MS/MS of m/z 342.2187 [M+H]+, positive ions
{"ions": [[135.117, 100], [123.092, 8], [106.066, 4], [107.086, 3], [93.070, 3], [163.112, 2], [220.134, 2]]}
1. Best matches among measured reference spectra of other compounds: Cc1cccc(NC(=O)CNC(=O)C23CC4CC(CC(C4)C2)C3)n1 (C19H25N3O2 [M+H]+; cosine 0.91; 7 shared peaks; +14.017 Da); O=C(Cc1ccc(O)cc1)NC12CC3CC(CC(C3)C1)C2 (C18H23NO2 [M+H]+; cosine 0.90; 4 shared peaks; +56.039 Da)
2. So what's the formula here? C20H27N3O2
3. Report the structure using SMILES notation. CC(NC(=O)CNC(=O)C12CC3CC(CC(C3)C1)C2)c1cccnc1
4. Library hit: 2-[(adamantan-1-yl)formamido]-N-[1-(pyridin-3-yl)ethyl]acetamide
5. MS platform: Bruker timsTOF Pro 2
6. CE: 40 eV
7. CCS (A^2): 187.9
